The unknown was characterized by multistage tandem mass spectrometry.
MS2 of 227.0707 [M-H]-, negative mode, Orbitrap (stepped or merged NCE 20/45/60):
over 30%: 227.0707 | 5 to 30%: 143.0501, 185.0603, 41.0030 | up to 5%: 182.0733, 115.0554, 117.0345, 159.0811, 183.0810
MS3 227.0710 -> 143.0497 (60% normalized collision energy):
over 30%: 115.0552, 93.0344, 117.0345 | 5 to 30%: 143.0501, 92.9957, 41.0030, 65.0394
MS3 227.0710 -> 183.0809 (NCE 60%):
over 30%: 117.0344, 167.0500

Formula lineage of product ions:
C14H11O3- -(CO2)-> C13H11O-
- Which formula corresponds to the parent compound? C14H12O3
- Predicted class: Phenylpropanoids and polyketides / Stilbenes
- What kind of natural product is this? Shikimates and Phenylpropanoids; Stilbenoids
- Can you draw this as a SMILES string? Oc1ccc(C=Cc2cc(O)cc(O)c2)cc1
- Identify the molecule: resveratrol
- In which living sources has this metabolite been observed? Vitis vinifera, Gnetum gnemon, Arachis hypogaea and others
